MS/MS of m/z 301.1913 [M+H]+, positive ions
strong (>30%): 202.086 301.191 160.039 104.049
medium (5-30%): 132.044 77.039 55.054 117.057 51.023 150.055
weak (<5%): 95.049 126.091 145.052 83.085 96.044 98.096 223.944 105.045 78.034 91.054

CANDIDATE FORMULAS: C18H24N2O2 (+0.8 ppm), C11H24N8S (-1.5 ppm), C15H25FN2O3 (-3.0 ppm), C13H25ClN6 (+3.7 ppm), C16H29O3P (-4.7 ppm); 10 CHNOPSFCl formulas within 5 ppm
FORMULA: C18H24N2O2
PRECURSOR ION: C18H25N2O2+
FRAGMENTS: 202.086 C12H12NO2+, 160.039 C9H6NO2+, 104.049 C7H6N+
RDBE: 8
SMILES: C1CCCN(C(=O)c2ccc3c(c2)CC(=O)N3CCC)CC1
NAME: 5-(AZEPANE-1-CARBONYL)-1-PROPYL-2,3-DIHYDRO-1H-INDOL-2-ONE
INSTRUMENT: Orbitrap ID-X, MSn scans merged into one pseudo-MS2
COLLISION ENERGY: stepped or merged NCE 20/40/45/60
